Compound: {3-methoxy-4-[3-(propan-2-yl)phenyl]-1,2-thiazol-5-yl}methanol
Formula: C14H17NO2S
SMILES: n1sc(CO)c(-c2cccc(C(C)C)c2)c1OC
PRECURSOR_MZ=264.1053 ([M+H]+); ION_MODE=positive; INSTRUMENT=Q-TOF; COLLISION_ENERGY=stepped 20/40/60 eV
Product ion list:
264.1059   100
204.0484   10
160.0760   10
128.0598   8
189.0007   6
161.0402   6
115.0545   5
189.0251   5
117.0629   5
146.0189   4
129.0673   4
CCS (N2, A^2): 162.9
